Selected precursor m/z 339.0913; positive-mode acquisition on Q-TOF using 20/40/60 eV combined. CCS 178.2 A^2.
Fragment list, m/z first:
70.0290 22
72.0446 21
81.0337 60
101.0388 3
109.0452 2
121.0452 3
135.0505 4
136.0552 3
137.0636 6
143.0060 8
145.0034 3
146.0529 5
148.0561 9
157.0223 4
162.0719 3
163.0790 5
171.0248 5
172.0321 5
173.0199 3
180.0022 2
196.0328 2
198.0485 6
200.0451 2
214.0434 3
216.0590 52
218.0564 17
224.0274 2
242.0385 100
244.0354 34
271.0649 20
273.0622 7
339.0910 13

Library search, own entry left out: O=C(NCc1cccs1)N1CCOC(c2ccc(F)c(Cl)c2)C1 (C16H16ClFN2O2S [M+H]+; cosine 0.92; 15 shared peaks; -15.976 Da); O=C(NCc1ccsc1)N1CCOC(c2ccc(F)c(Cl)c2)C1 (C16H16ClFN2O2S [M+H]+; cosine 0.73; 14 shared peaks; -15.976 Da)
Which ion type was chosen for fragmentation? [M+H]+
neutral_monoisotopic_mass: 338.0833
Elemental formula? C16H16ClFN2O3
Translate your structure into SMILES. O=C(NCc1ccco1)N1CCOC(c2ccc(F)c(Cl)c2)C1
